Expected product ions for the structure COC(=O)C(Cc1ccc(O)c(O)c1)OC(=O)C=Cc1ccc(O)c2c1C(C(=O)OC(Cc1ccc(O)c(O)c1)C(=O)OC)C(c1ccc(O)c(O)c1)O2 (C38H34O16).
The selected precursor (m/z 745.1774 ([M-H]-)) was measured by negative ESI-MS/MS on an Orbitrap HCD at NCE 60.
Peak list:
- s (above 30% of base peak): 109.0288 [C6H5O2-]; 159.0443 [C10H7O2-]; 185.0235 [C11H5O3-]; 277.0497 [C17H9O4-]; 279.0287 [C16H7O5-]; 295.0602 [C17H11O5-]
- m (5-30%): 203.0339 [C11H7O4-]; 267.0651 [C16H11O4-]
